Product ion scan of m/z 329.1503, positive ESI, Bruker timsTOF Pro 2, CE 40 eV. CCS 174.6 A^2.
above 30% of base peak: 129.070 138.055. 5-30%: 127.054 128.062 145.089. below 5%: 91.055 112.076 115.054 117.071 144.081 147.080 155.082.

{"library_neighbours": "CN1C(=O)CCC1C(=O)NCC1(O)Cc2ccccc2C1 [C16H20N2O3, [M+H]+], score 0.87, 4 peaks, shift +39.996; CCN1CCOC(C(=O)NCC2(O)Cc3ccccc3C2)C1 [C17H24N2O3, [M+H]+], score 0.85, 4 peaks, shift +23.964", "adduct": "[M+H]+", "formula": "C18H20N2O4", "diagnostic_ions": "91.055 = benzyl/tropylium", "rdbe": "10", "groups": "carboxylic acid; amide; benzene ring; pyrrolidine", "smiles": "CC(C)c1cc(C(=O)N2C(C(=O)O)CCC2c2ccccc2)no1", "name": "(5S)-5-phenyl-1-[5-(propan-2-yl)-1,2-oxazole-3-carbonyl]pyrrolidine-2-carboxylic acid"}
